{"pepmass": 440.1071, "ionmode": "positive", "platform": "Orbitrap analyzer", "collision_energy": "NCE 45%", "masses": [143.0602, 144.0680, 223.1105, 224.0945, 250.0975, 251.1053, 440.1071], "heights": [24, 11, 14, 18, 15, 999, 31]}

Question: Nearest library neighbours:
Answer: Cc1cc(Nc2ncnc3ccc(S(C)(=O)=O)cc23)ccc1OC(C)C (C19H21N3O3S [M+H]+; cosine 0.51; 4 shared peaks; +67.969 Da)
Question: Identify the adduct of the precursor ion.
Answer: [M+H]+
Question: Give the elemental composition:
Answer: C22H18FN3O4S
Question: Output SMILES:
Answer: COc1ccc(S(=O)(=O)Nc2ccc(-n3c(C)nc4ccccc4c3=O)cc2)cc1F
